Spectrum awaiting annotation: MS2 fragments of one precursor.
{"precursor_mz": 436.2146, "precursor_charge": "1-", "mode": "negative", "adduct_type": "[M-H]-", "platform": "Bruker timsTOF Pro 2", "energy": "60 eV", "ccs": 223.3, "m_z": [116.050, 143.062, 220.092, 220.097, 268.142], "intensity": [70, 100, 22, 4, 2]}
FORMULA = C27H27N5O
SMILES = O=C(NC1CCN(Cc2ccccc2)CC1)c1cn(-c2ccccc2)nc1-c1cccnc1
